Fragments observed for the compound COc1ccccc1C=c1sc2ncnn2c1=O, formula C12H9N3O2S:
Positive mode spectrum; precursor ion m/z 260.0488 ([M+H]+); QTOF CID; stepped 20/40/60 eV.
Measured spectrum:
77.0387 (216), 91.0556 (244), 119.0716 (205), 131.0502 (294), 132.0467 (230), 163.0079 (237), 164.0262 (266), 232.0535 (999)
